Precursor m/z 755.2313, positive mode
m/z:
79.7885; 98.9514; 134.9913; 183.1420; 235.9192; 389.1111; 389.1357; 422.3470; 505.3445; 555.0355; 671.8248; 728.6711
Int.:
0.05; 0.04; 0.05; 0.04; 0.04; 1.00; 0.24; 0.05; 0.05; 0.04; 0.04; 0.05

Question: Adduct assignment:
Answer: [2M+Na]+
Question: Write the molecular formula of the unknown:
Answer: C20H18N2O5
Question: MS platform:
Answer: Bruker timsTOF Pro 2
Question: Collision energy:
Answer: 20 eV
Question: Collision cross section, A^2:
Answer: 228.8
